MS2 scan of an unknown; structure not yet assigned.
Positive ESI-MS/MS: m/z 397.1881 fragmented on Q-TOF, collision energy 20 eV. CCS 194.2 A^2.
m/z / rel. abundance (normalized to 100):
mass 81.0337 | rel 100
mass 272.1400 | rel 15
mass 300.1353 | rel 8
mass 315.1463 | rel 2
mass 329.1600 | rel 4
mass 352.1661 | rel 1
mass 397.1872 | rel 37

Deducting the [M+H]+ adduct from the precursor gives 397.1881 - 1.0073 = 396.1808 Da.
Considering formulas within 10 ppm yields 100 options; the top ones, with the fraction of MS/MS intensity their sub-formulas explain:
C15H30Cl2N6O2 +0.2 ppm, 100%
C14H24N10O2S +1.0 ppm, 100%
C21H24N4O4 +2.7 ppm, 100%
Tie-break: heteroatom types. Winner C21H24N4O4 (+2.7 ppm, RDBE 12); runner-up C15H30Cl2N6O2 needs more element kinds.
Reading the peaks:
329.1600 C17H21N4O3+, loss of C4H4O
300.1353 C16H18N3O3+, loss of C5H7NO
272.1400 C15H18N3O2+, loss of C6H7NO2
81.0337 C5H5O+, loss of C16H20N4O3
For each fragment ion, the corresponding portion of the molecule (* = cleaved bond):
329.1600 *CNC(=O)Cn1nc(C2OCCC2c2ccccc2)n(CC)c1=O
300.1353 *C(=O)Cn1nc(C2OCCC2c2ccccc2)n(CC)c1=O
272.1400 *Cn1nc(C2OCCC2c2ccccc2)n(CC)c1=O
81.0337 *Cc1ccco1
Taken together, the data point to n1c(C2OCCC2c2ccccc2)n(CC)c(=O)n1CC(=O)NCc1ccco1 (C21H24N4O4).
